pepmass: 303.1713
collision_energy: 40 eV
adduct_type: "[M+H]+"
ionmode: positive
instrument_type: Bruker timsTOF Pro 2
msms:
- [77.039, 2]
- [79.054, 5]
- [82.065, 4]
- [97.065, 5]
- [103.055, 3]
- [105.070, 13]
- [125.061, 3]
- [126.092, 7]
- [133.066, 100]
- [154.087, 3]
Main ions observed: 133.066 C9H9O+, 126.092 C7H12NO+, 105.070 C8H9+. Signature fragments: 77.039 = phenyl. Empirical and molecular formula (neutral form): C17H22N2O3. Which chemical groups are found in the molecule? amide; secondary amine; benzene ring; pyrrolidine. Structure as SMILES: C1NCC2CCOCC12C(=O)NCc1cccc2c1OCC2.
